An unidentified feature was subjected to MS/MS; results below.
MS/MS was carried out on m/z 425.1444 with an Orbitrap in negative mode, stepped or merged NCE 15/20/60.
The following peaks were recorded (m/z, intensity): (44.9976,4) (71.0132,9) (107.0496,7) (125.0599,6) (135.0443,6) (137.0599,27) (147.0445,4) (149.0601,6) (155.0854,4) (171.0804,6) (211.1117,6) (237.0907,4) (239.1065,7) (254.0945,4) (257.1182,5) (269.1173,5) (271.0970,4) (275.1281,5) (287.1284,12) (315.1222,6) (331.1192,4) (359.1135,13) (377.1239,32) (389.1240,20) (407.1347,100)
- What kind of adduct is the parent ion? [M-H]-
- From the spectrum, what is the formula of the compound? C20H26O10
- Structure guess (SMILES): C12(CO)OCC34C(CC5C(C)=CC(=O)C(O)C5(C)C3C(O)C1O)OC(=O)C(O)C24O
- Name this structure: yadanziolide A
